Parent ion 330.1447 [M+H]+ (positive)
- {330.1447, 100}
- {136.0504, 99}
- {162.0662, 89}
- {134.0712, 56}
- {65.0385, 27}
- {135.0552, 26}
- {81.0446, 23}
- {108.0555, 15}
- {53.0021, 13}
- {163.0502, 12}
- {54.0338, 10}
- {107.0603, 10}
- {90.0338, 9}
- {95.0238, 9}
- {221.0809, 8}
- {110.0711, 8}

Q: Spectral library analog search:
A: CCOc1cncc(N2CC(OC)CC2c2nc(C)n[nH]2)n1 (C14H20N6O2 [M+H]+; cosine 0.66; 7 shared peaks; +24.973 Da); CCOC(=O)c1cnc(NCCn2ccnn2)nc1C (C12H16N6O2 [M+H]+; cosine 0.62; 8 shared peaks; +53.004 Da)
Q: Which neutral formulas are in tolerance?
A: C17H19N3O4 (-0.4 ppm), C9H21ClFN7O3 (-1.3 ppm), C9H23N5O6S (+1.6 ppm), C18H20FN3S (+3.7 ppm), C17H22ClF2NO (+4.9 ppm); 24 CHNOPSFCl formulas within 5 ppm
Q: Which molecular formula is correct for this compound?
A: C17H19N3O4
Q: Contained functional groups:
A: ketone; methoxy; benzene ring; pyrimidine
Q: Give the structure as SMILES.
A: COc1cc(C2CC(=O)c3cnc(N)nc3C2)cc(OC)c1OC
Q: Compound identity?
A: 2-amino-7-(3,4,5-trimethoxyphenyl)-7,8-dihydroquinazolin-5(6H)-one
Q: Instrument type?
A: Orbitrap ID-X, MSn scans merged into one pseudo-MS2
Q: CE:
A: stepped or merged NCE 20/30/40/45/60
